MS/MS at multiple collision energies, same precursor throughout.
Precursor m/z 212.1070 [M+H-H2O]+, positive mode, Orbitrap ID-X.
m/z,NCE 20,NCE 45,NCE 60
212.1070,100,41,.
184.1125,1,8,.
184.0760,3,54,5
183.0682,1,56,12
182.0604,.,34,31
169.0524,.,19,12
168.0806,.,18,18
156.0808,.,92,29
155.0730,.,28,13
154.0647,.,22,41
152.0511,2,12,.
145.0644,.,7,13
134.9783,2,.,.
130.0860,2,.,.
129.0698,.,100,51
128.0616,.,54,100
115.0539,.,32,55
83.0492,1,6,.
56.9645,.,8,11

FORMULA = C14H15NO2
SMILES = Cc1c(C(=O)O)c(-c2ccccc2)cn1CC
